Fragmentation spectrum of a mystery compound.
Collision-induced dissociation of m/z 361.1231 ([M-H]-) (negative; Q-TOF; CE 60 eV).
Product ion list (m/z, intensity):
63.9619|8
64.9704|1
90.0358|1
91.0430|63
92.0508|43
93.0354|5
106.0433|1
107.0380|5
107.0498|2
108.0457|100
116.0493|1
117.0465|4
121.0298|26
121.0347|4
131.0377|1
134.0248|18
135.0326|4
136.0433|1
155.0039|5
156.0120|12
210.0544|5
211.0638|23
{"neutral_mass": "362.1300", "precursor_ion": "C18H21N2O4S-", "fragments": "121.0298 C7H5O2-; 92.0508 C6H6N-; 91.0430 C6H5N-", "formula": "C18H22N2O4S", "rdbe": "9", "groups": "methoxy; aniline nitrogen; sulfonamide; benzene ring", "smiles": "COc1ccc(OC)c(CNc2cccc(S(=O)(=O)NC3CC3)c2)c1"}
